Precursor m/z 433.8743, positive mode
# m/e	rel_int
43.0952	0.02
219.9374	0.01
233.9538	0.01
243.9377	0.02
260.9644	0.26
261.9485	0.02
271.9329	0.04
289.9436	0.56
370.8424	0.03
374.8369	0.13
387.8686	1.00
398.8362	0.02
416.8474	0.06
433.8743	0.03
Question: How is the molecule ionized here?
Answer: [M+H]+
Question: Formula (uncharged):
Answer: C9H9I2NO3
Question: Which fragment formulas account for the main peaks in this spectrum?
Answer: 416.8474 C9H7I2O3+, 387.8686 C8H8I2NO+, 289.9436 C9H7IO3+, 271.9329 C9H5IO2+, 260.9644 C8H8INO+
Question: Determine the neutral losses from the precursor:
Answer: H3N (ammonia) to 416.8474; CH2O2 (formic acid (or H2O + CO)) to 387.8686
Question: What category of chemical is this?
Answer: Organic acids and derivatives > Carboxylic acids and derivatives
Question: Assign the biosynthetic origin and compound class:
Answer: Amino acids and Peptides; Small peptides
Question: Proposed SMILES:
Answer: NC(Cc1cc(I)c(O)c(I)c1)C(=O)O
Question: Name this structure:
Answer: 3,5-Diiodo-L-tyrosine
Question: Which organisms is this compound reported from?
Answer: Homo sapiens
Question: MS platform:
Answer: Orbitrap ID-X
Question: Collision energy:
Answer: NCE 30%
